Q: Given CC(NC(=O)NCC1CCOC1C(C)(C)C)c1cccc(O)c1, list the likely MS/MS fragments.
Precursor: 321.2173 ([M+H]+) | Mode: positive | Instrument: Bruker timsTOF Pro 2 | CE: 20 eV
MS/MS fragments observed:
83.086:3[C6H11+] 121.066:22[C8H9O+] 123.117:7[C9H15+] 129.128:4[C8H17O+] 141.128:4[C9H17O+] 158.155:100[C9H20NO+] 181.098:7[C9H13N2O2+] 184.134:4[C10H18NO2+] 193.098:16[C10H13N2O2+] 201.160:44[C10H21N2O2+] 321.218:26[C18H29N2O3+]
Collision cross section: 177.6
